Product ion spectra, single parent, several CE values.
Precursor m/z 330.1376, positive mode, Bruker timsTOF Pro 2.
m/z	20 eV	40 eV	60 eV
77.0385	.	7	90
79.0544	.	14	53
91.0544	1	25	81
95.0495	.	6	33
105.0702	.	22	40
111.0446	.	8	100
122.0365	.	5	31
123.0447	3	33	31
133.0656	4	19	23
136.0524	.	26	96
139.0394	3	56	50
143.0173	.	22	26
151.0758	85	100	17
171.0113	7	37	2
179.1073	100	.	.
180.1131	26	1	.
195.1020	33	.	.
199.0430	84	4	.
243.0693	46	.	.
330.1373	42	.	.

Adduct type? [M+H]+. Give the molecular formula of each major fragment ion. 243.0693 C11H15O4S+, 199.0430 C9H11O3S+, 179.1073 C11H15O2+, 151.0758 C9H11O2+, 133.0656 C9H9O+, 105.0702 C8H9+, 77.0385 C6H5+. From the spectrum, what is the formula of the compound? C15H23NO5S. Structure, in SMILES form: CCOc1cc(S(=O)(=O)N2CCOCC2)c(OCC)cc1C. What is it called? 4-(2,5-diethoxy-4-methylbenzenesulfonyl)morpholine.
